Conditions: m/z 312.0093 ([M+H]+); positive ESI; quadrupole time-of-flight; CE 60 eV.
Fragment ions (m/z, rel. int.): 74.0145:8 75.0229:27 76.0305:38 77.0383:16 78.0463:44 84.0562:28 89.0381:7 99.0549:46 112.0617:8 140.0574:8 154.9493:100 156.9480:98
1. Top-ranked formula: C10H10BrN5O2
2. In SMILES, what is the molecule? Cn1nnc(NC(=O)COc2ccc(Br)cc2)n1
